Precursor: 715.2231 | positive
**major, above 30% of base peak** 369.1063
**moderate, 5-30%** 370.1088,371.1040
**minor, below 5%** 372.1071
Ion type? [2M+Na]+. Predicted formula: C15H20F2N2O3S. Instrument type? Bruker timsTOF Pro 2. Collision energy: 40 eV. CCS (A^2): 241.4.
